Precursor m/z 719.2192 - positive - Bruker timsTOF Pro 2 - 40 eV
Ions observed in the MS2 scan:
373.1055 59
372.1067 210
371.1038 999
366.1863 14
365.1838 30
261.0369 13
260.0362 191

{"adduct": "[2M+Na]+", "formula": "C17H20N2O4S"}
